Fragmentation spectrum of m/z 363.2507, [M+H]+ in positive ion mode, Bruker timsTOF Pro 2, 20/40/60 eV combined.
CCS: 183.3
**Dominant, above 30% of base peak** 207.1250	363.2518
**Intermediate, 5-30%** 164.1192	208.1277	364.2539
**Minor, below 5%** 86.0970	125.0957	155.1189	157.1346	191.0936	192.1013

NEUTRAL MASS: 362.2430
PRECURSOR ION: C18H31N6O2+
FRAGMENTS: 207.1250 C10H15N4O+, 164.1192 C9H14N3+, 155.1189 C8H15N2O+
FORMULA: C18H30N6O2
RDBE: 7
GROUPS: lactam; urea
SMILES: CCCN1CCCN(C(=O)NC2CCc3nnc(C(C)C)n3C2)CC1=O
NAME: 3-oxo-N-[3-(propan-2-yl)-5H,6H,7H,8H-[1,2,4]triazolo[4,3-a]pyridin-6-yl]-4-propyl-1,4-diazepane-1-carboxamide
